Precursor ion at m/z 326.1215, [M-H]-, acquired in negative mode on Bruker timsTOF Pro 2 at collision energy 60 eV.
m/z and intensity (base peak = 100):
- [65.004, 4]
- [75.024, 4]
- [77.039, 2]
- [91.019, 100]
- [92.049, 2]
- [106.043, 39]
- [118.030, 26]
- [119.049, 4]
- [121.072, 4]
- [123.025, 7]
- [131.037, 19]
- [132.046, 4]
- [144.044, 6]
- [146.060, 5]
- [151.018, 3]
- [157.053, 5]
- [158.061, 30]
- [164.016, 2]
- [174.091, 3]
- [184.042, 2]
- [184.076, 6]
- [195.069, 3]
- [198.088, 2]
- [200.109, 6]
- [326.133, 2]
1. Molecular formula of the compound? C16H19F2NO4
2. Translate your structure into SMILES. CC1CC(C(=O)O)CC(C)N1Cc1cccc2c1OC(F)(F)O2
3. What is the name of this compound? 1-[(2,2-difluoro-1,3-dioxaindan-4-yl)methyl]-2,6-dimethylpiperidine-4-carboxylic acid
